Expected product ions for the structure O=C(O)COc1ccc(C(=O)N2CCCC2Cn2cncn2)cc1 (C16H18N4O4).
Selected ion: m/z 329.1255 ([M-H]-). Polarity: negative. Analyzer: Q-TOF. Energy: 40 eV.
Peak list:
ProductMz | INTENSITY | Ion
---: | ---: | ---:
68.0265 | 999 | C2H2N3-
93.0347 | 21 | C6H5O-
202.0879 | 80 | C12H12NO2-
271.1212 | 696 | C14H15N4O2-
